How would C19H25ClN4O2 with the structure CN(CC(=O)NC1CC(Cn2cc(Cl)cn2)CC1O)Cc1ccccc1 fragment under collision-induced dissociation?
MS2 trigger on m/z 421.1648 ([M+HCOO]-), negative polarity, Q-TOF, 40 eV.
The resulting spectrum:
100.9913: 1000
283.0936: 85
375.1556: 35
375.1726: 64
CCS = 204.1
